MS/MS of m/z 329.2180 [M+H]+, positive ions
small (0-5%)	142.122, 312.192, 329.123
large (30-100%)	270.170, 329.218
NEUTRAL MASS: 328.2111
CANDIDATE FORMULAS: C13H30F2N4OS (-0.4 ppm), C15H28N4O4 (-1.0 ppm), C10H29ClN8O2 (+1.6 ppm), C14H31F2N2O2P (+4.9 ppm); 8 CHNOPSFCl formulas within 5 ppm
FORMULA: C15H28N4O4
SMILES: CCC(CC)C(NC(C)=O)C1C(N=C(N)N)CC(C(=O)O)C1O
NAME: Peramivir
INSTRUMENT: Orbitrap ID-X
COLLISION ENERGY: NCE 20%
